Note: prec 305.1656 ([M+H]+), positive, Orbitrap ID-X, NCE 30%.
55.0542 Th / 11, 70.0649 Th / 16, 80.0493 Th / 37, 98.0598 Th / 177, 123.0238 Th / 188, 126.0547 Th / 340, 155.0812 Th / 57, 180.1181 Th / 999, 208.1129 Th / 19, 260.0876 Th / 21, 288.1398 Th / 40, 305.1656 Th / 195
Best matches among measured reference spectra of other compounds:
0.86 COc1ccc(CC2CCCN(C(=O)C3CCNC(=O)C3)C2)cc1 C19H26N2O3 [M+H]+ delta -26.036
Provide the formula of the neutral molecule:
C17H21FN2O2
Report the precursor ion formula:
C17H22FN2O2+
Write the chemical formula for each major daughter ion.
288.1398 C17H19FNO2+; 180.1181 C11H15FN+; 155.0812 C7H11N2O2+; 126.0547 C6H8NO2+; 98.0598 C5H8NO+
Resolved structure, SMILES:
O=C1CC(C(=O)N2CCC(Cc3ccc(F)cc3)C2)CCN1
